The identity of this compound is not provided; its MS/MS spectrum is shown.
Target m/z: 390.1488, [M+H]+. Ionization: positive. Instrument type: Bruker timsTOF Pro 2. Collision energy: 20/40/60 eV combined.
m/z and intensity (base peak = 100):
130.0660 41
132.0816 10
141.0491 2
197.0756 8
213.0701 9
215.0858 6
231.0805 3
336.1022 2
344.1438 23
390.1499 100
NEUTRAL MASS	389.1409
PRECURSOR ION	C19H24N3O4S+
FRAGMENTS	344.1438 C18H22N3O2S+, 197.0756 C9H13N2OS+, 132.0816 C9H10N+, 130.0660 C9H8N+
NEUTRAL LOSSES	CH2O2 (formic acid (or H2O + CO)) to 344.1438
FORMULA	C19H23N3O4S
GROUPS	carboxylic acid, sulfonamide, benzene ring, imidazole
SMILES	CCc1nc(S(=O)(=O)N2Cc3ccccc3CC2C(=O)O)cn1CC1CC1
